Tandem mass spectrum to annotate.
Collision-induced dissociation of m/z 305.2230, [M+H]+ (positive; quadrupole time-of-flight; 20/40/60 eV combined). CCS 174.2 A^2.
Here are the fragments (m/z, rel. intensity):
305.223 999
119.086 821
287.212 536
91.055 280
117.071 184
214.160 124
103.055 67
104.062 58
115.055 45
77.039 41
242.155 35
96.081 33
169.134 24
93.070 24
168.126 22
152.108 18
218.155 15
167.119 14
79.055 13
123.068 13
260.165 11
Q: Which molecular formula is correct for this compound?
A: C18H28N2O2
Q: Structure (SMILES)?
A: CCc1ccccc1CN1CCCC(O)(CC(=O)N(C)C)C1
